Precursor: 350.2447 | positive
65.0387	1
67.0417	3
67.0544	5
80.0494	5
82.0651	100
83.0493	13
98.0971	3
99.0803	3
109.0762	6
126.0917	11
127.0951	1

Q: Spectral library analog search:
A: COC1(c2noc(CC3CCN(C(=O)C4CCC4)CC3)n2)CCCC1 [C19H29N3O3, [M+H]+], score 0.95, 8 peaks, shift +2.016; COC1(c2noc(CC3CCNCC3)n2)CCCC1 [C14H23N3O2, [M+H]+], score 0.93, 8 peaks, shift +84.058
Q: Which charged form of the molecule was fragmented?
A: [M+NH4]+
Q: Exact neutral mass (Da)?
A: 332.2100
Q: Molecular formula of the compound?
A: C19H28N2O3
Q: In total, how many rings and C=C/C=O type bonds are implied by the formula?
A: 7
Q: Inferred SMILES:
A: CCOC1CC(NC(=O)c2ccccc2N(C)C(=O)CC)C1(C)C
Q: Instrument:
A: Bruker timsTOF Pro 2
Q: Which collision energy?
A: 60 eV
Q: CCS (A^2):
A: 180.3
